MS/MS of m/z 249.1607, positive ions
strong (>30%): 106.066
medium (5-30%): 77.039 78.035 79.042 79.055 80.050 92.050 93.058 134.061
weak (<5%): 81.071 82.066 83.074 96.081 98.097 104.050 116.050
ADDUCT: [M+H]+
NEUTRAL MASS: 248.1525
FORMULA: C14H20N2O2
FRAGMENTS: 134.061 C8H8NO+; 106.066 C7H8N+; 93.058 C6H7N+; 78.035 C5H4N+; 77.039 C6H5+
SMILES: C1CC(O)C(C)(C)N1C(=O)CCc1cccnc1
NAME: 1-(3-hydroxy-2,2-dimethylpyrrolidin-1-yl)-3-(pyridin-3-yl)propan-1-one
INSTRUMENT: Bruker timsTOF Pro 2
COLLISION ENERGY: 60 eV
